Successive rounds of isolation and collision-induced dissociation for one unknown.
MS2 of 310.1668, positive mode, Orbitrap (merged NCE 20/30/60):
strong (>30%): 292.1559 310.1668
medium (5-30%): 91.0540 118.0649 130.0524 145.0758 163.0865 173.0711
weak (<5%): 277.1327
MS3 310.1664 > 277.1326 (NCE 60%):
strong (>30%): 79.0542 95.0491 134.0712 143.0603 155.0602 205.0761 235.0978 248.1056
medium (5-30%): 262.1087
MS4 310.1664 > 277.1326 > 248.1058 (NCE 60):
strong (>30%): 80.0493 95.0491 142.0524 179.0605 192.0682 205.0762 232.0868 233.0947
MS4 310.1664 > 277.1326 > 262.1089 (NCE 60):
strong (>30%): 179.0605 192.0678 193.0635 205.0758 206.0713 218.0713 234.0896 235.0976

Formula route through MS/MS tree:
C17H20N5O+ -(CH5O)-> C16H15N5+ -(CH3N)-> C15H12N4+
C17H20N5O+ -(CH5O)-> C16H15N5+ -(CH3)-> C15H12N5+
Adduct	[M+H]+
Formula	C17H19N5O
Smiles	Cc1c(NC(=O)c2cc(C#N)cc(N(C)C)c2)n[nH]c1C1CC1
